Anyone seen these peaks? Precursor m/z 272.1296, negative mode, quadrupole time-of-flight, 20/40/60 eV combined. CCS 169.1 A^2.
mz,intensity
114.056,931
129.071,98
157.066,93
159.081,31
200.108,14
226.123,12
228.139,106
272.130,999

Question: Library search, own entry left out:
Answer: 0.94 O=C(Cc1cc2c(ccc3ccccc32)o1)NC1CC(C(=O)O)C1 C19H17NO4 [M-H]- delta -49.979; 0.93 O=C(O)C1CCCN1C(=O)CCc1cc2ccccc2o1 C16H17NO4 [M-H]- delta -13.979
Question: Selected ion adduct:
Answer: [M-H]-
Question: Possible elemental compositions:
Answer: C16H19NO3 (+1.4 ppm), C14H21F2NS (+2.2 ppm), C10H20N5O2P (+5.2 ppm); 13 CHNOPSFCl formulas within 10 ppm
Question: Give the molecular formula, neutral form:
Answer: C16H19NO3
Question: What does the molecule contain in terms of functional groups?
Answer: carboxylic acid; amide; benzene ring; pyrrolidine
Question: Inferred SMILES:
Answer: O=C(O)C1CCCN1C(=O)C1CCc2ccccc2C1
